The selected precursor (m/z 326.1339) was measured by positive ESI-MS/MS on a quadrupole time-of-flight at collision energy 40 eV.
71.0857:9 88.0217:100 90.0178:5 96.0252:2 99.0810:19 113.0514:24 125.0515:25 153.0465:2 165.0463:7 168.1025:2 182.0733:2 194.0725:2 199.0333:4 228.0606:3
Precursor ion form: [M+H]+. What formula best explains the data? C15H20FN3O2S. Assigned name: 3-(3,3-dimethylbutanoyl)-N-(5-fluoropyridin-2-yl)-1,3-thiazolidine-4-carboxamide. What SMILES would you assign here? CC(C)(C)CC(=O)N1CSCC1C(=O)Nc1ccc(F)cn1.
